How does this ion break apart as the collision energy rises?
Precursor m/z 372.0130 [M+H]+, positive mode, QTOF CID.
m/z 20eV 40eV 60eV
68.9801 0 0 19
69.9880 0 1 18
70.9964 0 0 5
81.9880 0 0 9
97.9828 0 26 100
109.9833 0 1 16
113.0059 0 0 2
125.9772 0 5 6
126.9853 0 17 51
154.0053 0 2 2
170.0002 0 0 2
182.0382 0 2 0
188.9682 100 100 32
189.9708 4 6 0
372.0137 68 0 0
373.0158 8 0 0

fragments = 188.9682 C6H5O3S2+
formula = C15H14ClNO4S2
smiles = CC1CN(C(=O)c2ccc(S(C)(=O)=O)s2)c2cccc(Cl)c2O1
name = 8-chloro-4-(5-methanesulfonylthiophene-2-carbonyl)-2-methyl-3,4-dihydro-2H-1,4-benzoxazine
